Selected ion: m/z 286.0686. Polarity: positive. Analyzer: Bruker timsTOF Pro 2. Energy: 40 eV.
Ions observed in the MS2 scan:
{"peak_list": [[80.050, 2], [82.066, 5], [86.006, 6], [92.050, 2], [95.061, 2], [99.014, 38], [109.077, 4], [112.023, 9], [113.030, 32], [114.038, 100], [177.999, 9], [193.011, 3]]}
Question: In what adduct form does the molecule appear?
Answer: [M+H]+
Question: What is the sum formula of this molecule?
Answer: C11H15N3O2S2
Question: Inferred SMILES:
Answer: c1nc(CC)sc1S(=O)(=O)NC1(C#N)CC1(C)C
